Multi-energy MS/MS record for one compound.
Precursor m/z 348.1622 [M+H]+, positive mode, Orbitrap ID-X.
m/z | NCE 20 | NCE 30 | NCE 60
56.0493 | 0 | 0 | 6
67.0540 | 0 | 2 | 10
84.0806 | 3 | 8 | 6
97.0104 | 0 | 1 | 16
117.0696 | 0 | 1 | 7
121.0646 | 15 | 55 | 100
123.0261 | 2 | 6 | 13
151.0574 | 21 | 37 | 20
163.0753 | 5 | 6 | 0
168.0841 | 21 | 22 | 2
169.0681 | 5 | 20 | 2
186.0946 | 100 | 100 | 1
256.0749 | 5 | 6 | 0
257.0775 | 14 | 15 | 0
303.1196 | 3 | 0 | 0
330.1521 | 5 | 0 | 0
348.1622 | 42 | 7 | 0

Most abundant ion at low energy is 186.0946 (C9H16NOS+); at high energy it is 121.0646 (C8H9O+).
Q: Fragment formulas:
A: 186.0946 C9H16NOS+; 169.0681 C9H13OS+; 168.0841 C9H14NS+; 151.0574 C9H11S+; 123.0261 C7H7S+; 121.0646 C8H9O+; 97.0104 C5H5S+
Q: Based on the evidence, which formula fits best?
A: C19H25NO3S
Q: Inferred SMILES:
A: c1(OC)ccc(CCC(=O)NCCC(CCO)c2cccs2)cc1
